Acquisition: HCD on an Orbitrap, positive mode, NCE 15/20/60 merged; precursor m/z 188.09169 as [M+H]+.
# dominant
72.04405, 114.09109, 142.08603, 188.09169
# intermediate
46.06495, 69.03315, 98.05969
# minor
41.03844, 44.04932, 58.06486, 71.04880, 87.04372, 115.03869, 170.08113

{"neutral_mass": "187.0845", "precursor_ion": "C8H14NO4+", "fragments": "142.08603 C7H12NO2+; 114.09109 C6H12NO+; 72.04405 C3H6NO+; 69.03315 C4H5O+; 46.06495 C2H8N+", "neutral_losses": "CH2O2 (formic acid (or H2O + CO)) to 142.08603", "formula": "C8H13NO4", "rdbe": "3", "groups": "carboxylic acid, amide", "smiles": "CN(C)C(=O)C1CCC(C(=O)O)O1"}
